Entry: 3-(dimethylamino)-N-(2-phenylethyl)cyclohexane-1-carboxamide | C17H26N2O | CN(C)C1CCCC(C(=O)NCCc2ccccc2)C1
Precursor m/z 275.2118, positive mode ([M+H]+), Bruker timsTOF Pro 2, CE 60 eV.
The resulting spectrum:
mz,intensity,formula
77.0390,481,C6H5+
79.0546,416,C6H7+
81.0703,85,C6H9+
103.0546,369,C8H7+
105.0703,999,C8H9+
130.0657,27,C9H8N+
